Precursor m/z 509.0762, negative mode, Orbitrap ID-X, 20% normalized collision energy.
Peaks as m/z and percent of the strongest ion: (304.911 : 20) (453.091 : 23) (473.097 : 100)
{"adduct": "[M+Cl]-", "formula": "C22H24BrFN4O2", "fragments": "473.097 C22H23BrFN4O2-, 453.091 C22H22BrN4O2-", "name": "Vandetanib", "smiles": "COc1cc2c(Nc3ccc(Br)cc3F)ncnc2cc1OCC1CCN(C)CC1"}
